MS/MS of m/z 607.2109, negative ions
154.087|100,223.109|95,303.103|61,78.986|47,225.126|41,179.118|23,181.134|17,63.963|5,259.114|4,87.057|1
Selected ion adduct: [2M-H]-. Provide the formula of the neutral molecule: C12H20N2O5S. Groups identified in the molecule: carboxylic acid; amide; sulfonamide; pyrrolidine. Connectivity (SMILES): CN(CC(=O)N1CC2CCCC2(C(=O)O)C1)S(C)(=O)=O. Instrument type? Bruker timsTOF Pro 2. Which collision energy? 60 eV. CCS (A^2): 239.7.
